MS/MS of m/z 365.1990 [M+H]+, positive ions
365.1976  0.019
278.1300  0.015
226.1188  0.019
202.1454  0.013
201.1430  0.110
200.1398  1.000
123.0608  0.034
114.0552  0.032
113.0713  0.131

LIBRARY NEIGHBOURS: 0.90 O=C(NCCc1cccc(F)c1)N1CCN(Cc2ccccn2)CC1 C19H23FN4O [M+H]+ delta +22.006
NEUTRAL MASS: 364.1911
FORMULA: C18H25FN4O3
FRAGMENTS: 200.1398 C9H18N3O2+; 123.0608 C8H8F+; 114.0552 C5H8NO2+; 113.0713 C5H9N2O+
SMILES: Cc1ccc(CNC(=O)N2CCN(C(=O)N3CCOCC3)CC2)cc1F
INSTRUMENT: Bruker timsTOF Pro 2
COLLISION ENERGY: 20 eV
CCS: 177.8
